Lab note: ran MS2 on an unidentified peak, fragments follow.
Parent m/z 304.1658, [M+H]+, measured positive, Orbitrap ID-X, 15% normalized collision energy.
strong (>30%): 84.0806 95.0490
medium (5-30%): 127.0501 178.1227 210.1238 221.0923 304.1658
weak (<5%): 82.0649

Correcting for [M+H]+, the parent compound comes out at 304.1658 - 1.0073 = 303.1585 Da.
Candidate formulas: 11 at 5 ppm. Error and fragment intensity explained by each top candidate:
C16H21N3O3 +0.8 ppm, 100%
C13H22FN3O4 -3.0 ppm, 93%
C10H22N7O2P +4.2 ppm, 93%
Record: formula C16H21N3O3; mass accuracy +0.8 ppm; RDBE 8; chosen by fragment support.
Peak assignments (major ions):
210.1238 C10H16N3O2+, loss of C6H6O
178.1227 C11H16NO+, loss of C5H6N2O2
127.0501 C5H7N2O2+, loss of C11H15NO
95.0490 C6H7O+, loss of C10H15N3O2
84.0806 C5H10N+, loss of C11H12N2O3; tetrahydropyridinium (piperidine type)
Candidate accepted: COc1cnc(OC2CCN(Cc3ccc(C)o3)CC2)nc1, C16H21N3O3.
